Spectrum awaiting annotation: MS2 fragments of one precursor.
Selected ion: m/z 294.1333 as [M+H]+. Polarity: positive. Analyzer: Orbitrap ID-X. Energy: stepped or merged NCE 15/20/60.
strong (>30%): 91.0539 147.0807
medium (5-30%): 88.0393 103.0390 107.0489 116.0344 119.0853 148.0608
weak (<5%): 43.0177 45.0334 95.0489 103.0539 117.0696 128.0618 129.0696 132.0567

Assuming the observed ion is [M+H]+, M is 294.1333 - 1.0073 = 293.1260 Da.
The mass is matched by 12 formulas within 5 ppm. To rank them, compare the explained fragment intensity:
C15H19NO5 -1.0 ppm, 100%
C8H16FN7O4 +4.2 ppm, 100%
C9H20N5O4P +2.5 ppm, 99%
C6H18F3N7OS +5.0 ppm, 83%
C16H20FNOS +3.6 ppm, 82%
Candidate C15H19NO5 preferred (-1.0 ppm, RDBE 7); candidates such as C8H16FN7O4 achieve the same coverage only with more heteroatom kinds.
Breaking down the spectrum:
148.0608 C5H10NO4+, loss of C10H10O
147.0807 C10H11O+, loss of C5H9NO4
119.0853 C9H11+, loss of C6H9NO5
91.0539 C7H7+, loss of C8H13NO5; benzyl/tropylium
88.0393 C3H6NO2+, loss of C12H14O3
Best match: COC(=O)COCC(=O)NC1CC(C)Oc2ccccc21 [C15H19NO5]
